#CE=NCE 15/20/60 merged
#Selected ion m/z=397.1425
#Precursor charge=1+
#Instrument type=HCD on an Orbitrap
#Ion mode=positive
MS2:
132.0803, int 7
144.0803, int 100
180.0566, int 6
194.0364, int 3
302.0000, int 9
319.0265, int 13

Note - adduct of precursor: [M+H]+. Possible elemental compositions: C21H21ClN4O2 (-0.2 ppm), C13H25ClN6O4S (+1.4 ppm), C26H20O4 (-2.4 ppm), C11H21FN8O5S (+3.2 ppm); 84 CHNOPSFCl formulas within 5 ppm. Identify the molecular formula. C21H21ClN4O2. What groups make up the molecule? lactam; urea; benzene ring; indole; aryl chloride. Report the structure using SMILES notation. Cc1cc2cc(CNC(=O)NC3CC(=O)N(c4ccc(Cl)cc4)C3)ccc2[nH]1.
